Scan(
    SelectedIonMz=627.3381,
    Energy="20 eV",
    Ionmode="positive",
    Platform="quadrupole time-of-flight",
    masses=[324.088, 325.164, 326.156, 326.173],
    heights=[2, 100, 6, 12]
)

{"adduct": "[2M+Na]+", "formula": "C16H22N4O2", "fragments": "325.164 C16H22N4NaO2+", "rdbe": "8"}
